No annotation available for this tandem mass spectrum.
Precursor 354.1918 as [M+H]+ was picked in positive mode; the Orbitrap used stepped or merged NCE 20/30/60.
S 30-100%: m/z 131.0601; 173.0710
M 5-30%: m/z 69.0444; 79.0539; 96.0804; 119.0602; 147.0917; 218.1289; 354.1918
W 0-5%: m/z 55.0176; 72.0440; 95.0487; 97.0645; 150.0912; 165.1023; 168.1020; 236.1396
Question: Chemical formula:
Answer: C19H23N5O2
Question: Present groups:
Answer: amide; alcohol; pyridine; pyrazole
Question: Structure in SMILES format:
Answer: O=C(CCn1ccc2cccnc21)NC1CC(Cn2cccn2)CC1O
